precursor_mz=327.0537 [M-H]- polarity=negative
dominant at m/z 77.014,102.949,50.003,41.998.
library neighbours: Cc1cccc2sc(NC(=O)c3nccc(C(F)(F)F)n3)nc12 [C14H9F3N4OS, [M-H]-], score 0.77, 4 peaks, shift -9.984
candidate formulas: C13H17ClF3O2P (+0.9 ppm), C13H11F3N4OS (+1.2 ppm), C14H16O7S (-2.1 ppm), C12H22Cl2N2S2 (+2.5 ppm), C14H13FO8 (+4.7 ppm); 45 CHNOPSFCl formulas within 5 ppm
formula: C13H11F3N4OS
diagnostic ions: 41.998 = cyanate
smiles: O=C(Nc1nc2c(s1)CCCC2)c1nccc(C(F)(F)F)n1
instrument: Orbitrap ID-X
collision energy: 60% (normalized)
